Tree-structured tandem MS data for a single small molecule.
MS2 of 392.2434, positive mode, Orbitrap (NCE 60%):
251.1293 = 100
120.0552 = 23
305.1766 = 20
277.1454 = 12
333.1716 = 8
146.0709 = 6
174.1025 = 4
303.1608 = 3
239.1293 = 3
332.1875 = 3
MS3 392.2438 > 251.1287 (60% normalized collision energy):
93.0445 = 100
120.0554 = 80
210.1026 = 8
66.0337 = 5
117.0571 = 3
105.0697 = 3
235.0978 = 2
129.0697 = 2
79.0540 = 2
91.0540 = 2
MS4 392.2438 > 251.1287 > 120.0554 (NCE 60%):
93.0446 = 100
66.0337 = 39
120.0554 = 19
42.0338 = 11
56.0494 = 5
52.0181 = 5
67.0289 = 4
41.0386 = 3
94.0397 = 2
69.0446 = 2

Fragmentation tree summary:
C23H30N5O+ -(C8H15NO)-> C15H15N4+ -(C9H9N)-> C6H6N3+
Question: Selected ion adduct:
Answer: [M+H]+
Question: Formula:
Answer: C23H29N5O
Question: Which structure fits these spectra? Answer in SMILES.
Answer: n1c(-c2ccc(C)cc2C)cc2c(N3CCC(C(=O)NC(C)C)CC3)nccn12
Question: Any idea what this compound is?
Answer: 1-[2-(2,4-DIMETHYLPHENYL)PYRAZOLO[1,5-A]PYRAZIN-4-YL]-N-(PROPAN-2-YL)PIPERIDINE-4-CARBOXAMIDE
